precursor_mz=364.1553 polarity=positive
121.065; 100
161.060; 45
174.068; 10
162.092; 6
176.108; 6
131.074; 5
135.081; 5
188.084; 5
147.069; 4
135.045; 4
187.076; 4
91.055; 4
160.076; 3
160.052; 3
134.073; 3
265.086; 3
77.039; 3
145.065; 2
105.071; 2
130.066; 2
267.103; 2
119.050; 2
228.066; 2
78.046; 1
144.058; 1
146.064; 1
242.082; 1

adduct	[M+H]+
candidate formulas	C22H21NO4 (+2.7 ppm), C16H30NO2PS2 (+6.8 ppm), C13H20F3N7S (+7.5 ppm); 76 CHNOPSFCl formulas within 10 ppm
formula	C22H21NO4
fragments	176.108 C11H14NO+, 174.068 C11H10O2+, 162.092 C10H12NO+, 161.060 C10H9O2+, 121.065 C8H9O+
diagnostic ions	121.065 = methoxybenzyl; 91.055 = benzyl/tropylium
smiles	COc1ccc(CN(C(=O)c2cc(=O)c3cc(C)ccc3o2)C2CC2)cc1
instrument	Bruker timsTOF Pro 2
collision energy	40 eV
ccs	188.3
